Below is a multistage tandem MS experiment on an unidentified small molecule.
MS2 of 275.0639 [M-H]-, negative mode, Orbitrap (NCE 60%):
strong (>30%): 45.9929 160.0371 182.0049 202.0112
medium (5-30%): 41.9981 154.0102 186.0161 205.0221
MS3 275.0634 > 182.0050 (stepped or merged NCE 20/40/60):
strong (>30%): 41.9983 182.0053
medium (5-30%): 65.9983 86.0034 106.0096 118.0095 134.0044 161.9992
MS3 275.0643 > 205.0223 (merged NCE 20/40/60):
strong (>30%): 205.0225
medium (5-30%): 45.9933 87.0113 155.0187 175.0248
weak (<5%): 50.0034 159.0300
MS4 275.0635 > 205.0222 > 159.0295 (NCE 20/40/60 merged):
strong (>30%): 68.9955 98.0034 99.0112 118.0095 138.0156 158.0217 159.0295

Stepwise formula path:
C11H10F3N2O3- -(CH7FO2)-> C10H3F2N2O-
- Formula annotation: C11H11F3N2O3
- What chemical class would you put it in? Trifluoromethylbenzenes
- Identified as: flutamide
- Proposed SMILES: CC(C)C(=O)Nc1ccc([N+](=O)[O-])c(C(F)(F)F)c1
